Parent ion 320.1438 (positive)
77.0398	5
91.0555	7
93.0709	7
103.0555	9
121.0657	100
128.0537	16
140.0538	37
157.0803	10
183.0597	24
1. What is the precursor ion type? [M+H]+
2. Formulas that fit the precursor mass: C24H17N (+1.3 ppm), C16H21N3O2S (+3.4 ppm), C11H19F2N7S (-8.0 ppm); 43 CHNOPSFCl formulas within 10 ppm
3. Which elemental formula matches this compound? C16H21N3O2S
4. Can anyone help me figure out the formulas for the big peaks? 183.0597 C8H11N2OS+; 157.0803 C7H13N2S+; 140.0538 C7H10NS+; 128.0537 C6H10NS+; 121.0657 C8H9O+; 103.0555 C8H7+; 93.0709 C7H9+; 91.0555 C7H7+
5. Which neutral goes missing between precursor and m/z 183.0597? C8H11NO
6. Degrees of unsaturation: 8
7. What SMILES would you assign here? CCc1nc(CCNC(=O)NC2CCCc3occc32)cs1
8. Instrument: Bruker timsTOF Pro 2
9. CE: 40 eV
10. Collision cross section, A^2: 177.5
